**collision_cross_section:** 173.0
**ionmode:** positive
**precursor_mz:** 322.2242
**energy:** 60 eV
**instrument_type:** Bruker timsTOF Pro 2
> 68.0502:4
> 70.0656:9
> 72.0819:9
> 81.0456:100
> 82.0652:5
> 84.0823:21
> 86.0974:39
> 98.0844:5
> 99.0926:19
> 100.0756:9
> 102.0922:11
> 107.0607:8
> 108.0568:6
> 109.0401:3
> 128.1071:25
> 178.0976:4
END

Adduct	[M+H]+
Precursor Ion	C16H28N5O2+
Diagnostic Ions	100.0756 = methylene-morpholinium
Formula	C16H27N5O2
Rdbe	6
Groups	amide; tertiary amine; piperazine; morpholine; pyrazole
Smiles	CCN1CCOC(CN2CCN(C(=O)Cc3ccn[nH]3)CC2)C1
Name	1-{4-[(4-ethylmorpholin-2-yl)methyl]piperazin-1-yl}-2-(1H-pyrazol-5-yl)ethan-1-one
